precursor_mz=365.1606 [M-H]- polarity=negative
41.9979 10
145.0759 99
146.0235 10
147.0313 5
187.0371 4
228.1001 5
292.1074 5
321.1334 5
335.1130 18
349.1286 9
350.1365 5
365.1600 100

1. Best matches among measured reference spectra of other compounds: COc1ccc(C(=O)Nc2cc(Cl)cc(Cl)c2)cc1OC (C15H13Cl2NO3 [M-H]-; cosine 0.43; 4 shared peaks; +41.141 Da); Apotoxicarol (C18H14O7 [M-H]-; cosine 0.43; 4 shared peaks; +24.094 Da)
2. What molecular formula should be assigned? C20H22N4O3
3. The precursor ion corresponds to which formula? C20H21N4O3-
4. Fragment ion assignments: 350.1365 C19H18N4O3-, 349.1286 C19H17N4O3-, 335.1130 C18H15N4O3-, 321.1334 C18H17N4O2-, 228.1001 C12H12N4O-, 41.9979 CNO-
5. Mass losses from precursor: CH3 (a methyl radical) to 350.1365
6. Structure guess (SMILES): COc1ccc(Cc2n[nH]c(Nc3cc(C)cc(C)c3)nc2=O)cc1OC
7. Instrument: Orbitrap ID-X
8. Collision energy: NCE 20/45/60 merged
